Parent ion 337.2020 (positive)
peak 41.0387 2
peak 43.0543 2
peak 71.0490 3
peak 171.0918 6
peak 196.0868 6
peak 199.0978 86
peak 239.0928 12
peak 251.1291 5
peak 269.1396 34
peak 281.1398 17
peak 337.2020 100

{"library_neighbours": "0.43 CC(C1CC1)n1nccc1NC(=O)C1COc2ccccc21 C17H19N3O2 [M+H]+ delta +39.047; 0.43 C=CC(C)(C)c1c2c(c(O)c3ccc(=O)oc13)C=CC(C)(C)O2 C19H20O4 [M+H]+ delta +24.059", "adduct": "[M+H]+", "formula": "C20H24N4O", "rdbe": "11", "smiles": "CCCc1nc(-c2cc3ccc(C)cc3nc2NC2CCCC2)no1", "instrument": "Orbitrap ID-X", "collision_energy": "stepped or merged NCE 20/45/60"}
